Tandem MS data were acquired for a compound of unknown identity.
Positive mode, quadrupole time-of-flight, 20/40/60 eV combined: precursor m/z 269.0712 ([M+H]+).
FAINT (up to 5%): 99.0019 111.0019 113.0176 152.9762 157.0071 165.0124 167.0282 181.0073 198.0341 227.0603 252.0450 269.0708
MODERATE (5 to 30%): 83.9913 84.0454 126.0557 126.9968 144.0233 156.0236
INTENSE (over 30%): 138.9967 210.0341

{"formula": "C10H12N4O3S", "smiles": "CC(=O)N1CC(C(=O)Nc2nc(C(N)=O)cs2)C1"}
